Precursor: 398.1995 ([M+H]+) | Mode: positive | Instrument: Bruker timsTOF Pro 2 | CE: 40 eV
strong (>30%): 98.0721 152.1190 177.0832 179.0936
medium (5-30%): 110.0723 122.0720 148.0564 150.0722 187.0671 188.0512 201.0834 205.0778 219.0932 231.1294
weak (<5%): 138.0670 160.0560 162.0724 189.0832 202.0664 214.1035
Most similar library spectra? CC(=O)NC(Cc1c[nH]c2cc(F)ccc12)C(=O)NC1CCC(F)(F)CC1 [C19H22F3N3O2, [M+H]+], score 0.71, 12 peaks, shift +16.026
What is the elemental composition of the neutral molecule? C21H24FN5O2
Which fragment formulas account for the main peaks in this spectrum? 219.0932 C12H12FN2O+, 205.0778 C11H10FN2O+, 201.0834 C12H10FN2+, 188.0512 C11H7FNO+, 177.0832 C10H10FN2+, 150.0722 C9H9FN+, 148.0564 C9H7FN+, 98.0721 C4H8N3+
Output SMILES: CC(=O)NC(Cc1c[nH]c2cc(F)ccc12)C(=O)Nc1c(C)cnn1CC1CC1
